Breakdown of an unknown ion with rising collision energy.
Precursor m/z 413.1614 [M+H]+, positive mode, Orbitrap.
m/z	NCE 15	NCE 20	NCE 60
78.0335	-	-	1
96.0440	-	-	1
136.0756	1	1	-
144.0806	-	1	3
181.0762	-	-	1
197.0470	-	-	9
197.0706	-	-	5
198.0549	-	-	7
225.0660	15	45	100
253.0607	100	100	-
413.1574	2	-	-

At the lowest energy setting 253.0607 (C14H9N2O3+) is the base peak; at the highest, 225.0660 (C13H9N2O2+) is.
1. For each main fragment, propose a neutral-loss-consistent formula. 253.0607 C14H9N2O3+, 225.0660 C13H9N2O2+
2. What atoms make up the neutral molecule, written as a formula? C24H20N4O3
3. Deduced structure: O=C(CN1C(=O)c2cccnc2Oc2ccccc21)NCCc1c[nH]c2ccccc12
